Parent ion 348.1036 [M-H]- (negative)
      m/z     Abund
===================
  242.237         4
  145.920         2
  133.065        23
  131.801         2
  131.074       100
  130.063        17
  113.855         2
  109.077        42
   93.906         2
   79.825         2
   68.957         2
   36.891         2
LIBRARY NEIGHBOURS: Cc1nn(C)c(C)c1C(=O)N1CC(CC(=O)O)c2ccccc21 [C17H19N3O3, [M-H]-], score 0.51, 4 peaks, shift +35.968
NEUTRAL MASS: 349.1096
FORMULA: C16H19N3O4S
FRAGMENTS: 133.065 C9H9O-; 131.074 C9H9N-; 109.077 C6H9N2-
SMILES: CC(C)n1cnc(S(=O)(=O)N2CCCc3cc(C(=O)O)ccc32)c1
INSTRUMENT: Bruker timsTOF Pro 2
COLLISION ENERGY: 60 eV
CCS: 183.3
